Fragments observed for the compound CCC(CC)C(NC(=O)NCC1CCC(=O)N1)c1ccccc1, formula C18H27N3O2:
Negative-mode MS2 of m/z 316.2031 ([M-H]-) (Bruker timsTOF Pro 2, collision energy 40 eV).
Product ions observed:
medium [5-30%] | 84.045 / 111.056
tall [above 30% of base peak] | 113.072
